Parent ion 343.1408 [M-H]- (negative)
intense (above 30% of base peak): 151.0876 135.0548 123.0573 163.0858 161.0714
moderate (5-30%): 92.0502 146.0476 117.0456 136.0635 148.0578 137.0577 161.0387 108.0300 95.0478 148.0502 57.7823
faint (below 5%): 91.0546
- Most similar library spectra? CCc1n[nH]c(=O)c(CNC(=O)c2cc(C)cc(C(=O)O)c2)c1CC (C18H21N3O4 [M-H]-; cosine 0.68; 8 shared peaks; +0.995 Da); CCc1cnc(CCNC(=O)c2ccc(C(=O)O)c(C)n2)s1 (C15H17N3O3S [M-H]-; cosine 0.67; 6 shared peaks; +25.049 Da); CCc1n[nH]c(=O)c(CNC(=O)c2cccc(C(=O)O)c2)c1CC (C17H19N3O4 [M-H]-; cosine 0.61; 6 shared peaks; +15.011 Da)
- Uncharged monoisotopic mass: 344.1485
- What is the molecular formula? C17H20N4O4
- Interpreted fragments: 163.0858 C9H11N2O-, 161.0714 C9H9N2O-, 151.0876 C8H11N2O-, 148.0502 C7H6N3O-, 135.0548 C7H7N2O-, 123.0573 C6H7N2O-, 117.0456 C7H5N2-, 92.0502 C6H6N-
- Structure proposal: CCc1n[nH]c(=O)c(CNC(=O)c2ccc(C(=O)O)c(C)n2)c1CC
- MS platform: Bruker timsTOF Pro 2
- CE: 60 eV
- CCS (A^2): 205.2
